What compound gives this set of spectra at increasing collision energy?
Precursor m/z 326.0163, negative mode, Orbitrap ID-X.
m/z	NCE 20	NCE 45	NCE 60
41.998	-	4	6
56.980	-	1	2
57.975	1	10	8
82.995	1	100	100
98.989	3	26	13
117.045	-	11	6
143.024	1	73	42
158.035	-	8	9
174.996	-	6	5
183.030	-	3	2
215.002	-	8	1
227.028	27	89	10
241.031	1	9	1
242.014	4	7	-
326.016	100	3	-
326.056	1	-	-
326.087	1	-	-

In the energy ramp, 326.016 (C14H8N5OS2-) starts as the base peak and 82.995 (C4H3S-) ends as it.
Adduct	[M-H]-
Formula	C14H9N5OS2
Smiles	O=C(Nc1ccc(-c2nn3cnnc3s2)cc1)c1cccs1
